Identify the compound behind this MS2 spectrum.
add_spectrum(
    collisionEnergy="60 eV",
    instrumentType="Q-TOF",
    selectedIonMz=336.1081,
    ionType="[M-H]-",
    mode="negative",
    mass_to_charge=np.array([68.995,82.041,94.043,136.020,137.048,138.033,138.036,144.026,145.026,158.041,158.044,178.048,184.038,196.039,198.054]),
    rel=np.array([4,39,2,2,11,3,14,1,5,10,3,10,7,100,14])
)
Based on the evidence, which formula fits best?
C15H14F3N5O
Putative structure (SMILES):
n1(C)c(C(=O)NCCc2nnc[nH]2)cc2cc(C(F)(F)F)ccc21
Record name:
1-methyl-N-[2-(4H-1,2,4-triazol-3-yl)ethyl]-5-(trifluoromethyl)-1H-indole-2-carboxamide
